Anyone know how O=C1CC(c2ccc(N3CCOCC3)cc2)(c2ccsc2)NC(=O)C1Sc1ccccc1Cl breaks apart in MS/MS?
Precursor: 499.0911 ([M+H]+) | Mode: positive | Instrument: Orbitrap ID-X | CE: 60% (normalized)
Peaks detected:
- MODERATE [5–30 %]: 311.098,271.103,270.095,210.962,190.086,138.995
- INTENSE [> 30 %]: 253.056,142.972
